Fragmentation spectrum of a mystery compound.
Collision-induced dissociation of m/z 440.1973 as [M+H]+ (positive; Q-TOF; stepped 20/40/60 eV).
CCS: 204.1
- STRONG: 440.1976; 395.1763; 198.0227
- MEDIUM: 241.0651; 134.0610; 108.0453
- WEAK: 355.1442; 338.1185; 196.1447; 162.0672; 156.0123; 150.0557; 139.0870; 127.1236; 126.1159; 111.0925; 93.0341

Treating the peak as [M+H]+ leaves a neutral of 440.1973 - 1.0073 = 439.1900 Da.
Exam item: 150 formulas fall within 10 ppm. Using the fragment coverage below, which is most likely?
C20H25N9OS -0.6 ppm, 99%
C18H27FN7O3P +0.7 ppm, 99%
C27H25N3O3 +1.0 ppm, 99%
C17H23F2N9O3 +1.9 ppm, 99%
C19H29N5O5S +2.5 ppm, 100%
Assigning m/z 156.0123 as C6H6NO2S+ works for C19H29N5O5S; the same peak has no subformula in C27H25N3O3.
C19H29N5O5S is favoured by the fragmentation data (+2.5 ppm; RDBE 8).
Going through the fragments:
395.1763 C18H27N4O4S+, loss of formamide (or NH3 + CO) (CH3NO)
198.0227 C8H8NO3S+, loss of C11H22N4O2
134.0610 C8H8NO+, loss of C11H22N4O4S
127.1236 C7H15N2+, loss of C12H15N3O5S
108.0453 C6H6NO+, loss of C13H24N4O4S
Matched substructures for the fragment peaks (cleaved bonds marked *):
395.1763 *C(C)(C)N1CCN(C(=O)CN(C)S(=O)(=O)c2ccc(NC(C)=O)cc2)CC1
198.0227 *S(=O)(=O)c1ccc(NC(C)=O)cc1
134.0610 *c1ccc(NC(C)=O)cc1
127.1236 *N1CCN(C(*)(C)C)CC1
The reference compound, CC(=O)Nc1ccc(S(=O)(=O)N(C)CC(=O)N2CCN(C(C)(C)C(N)=O)CC2)cc1, has the formula C19H29N5O5S.
